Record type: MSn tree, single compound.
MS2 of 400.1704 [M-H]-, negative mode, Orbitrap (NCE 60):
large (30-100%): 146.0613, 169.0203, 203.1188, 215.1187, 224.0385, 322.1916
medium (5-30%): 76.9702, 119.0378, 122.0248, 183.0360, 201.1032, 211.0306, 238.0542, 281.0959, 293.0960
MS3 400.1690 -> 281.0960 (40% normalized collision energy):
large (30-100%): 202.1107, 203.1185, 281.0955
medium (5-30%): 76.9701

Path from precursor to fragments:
C21H26N3O3S- -(C8H9N)-> C13H17N2O3S-
formula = C21H27N3O3S
smiles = C(CN1CCC(C(=O)c2ccc(NS(C)(=O)=O)cc2)CC1)c1cccc(C)n1
